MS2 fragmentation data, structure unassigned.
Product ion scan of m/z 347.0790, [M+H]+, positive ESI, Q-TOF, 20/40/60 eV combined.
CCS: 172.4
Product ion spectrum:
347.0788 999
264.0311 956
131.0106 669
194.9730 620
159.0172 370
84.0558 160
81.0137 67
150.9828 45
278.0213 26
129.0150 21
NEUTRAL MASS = 346.0711
FRAGMENTS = 264.0311 C10H9F3NO2S+; 194.9730 C6H2F3O2S+; 150.9828 C5H2F3S+; 131.0106 C6H2F3+; 84.0558 C3H6N3+
FORMULA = C13H13F3N4O2S
RDBE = 8
GROUPS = sulfonamide, benzene ring, pyrrolidine, aryl fluoride
SMILES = Cn1cnnc1C1CCCN1S(=O)(=O)c1cc(F)c(F)c(F)c1
